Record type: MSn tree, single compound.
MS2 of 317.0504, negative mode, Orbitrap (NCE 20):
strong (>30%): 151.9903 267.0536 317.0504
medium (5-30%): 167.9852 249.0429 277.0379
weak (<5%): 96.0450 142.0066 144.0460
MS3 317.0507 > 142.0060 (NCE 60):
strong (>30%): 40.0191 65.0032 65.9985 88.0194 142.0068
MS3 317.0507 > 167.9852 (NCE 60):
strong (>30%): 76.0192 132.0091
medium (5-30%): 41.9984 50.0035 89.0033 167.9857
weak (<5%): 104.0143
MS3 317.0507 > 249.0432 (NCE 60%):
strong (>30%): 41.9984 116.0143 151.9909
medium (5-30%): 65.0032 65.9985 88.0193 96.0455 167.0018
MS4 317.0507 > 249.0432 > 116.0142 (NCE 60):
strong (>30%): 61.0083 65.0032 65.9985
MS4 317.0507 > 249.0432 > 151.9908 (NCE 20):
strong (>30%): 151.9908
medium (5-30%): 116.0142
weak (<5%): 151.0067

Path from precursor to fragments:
C13H12ClF2N2O3- -(C7H7F2NO2)-> C6H5ClNO-
C13H12ClF2N2O3- -(C6H9F2NO)-> C7H3ClNO2-
C13H12ClF2N2O3- -(CH2F2O)-> C12H10ClN2O2- -(C5H8ClNO)-> C7H2NO-
C13H12ClF2N2O3- -(CH2F2O)-> C12H10ClN2O2- -(C5H7NO)-> C7H3ClNO-
1. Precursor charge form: [M-H]-
2. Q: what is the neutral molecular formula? C13H13ClF2N2O3
3. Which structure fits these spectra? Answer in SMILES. O=C1CCCC(C(=O)Nc2ccc(Cl)cc2OC(F)F)N1
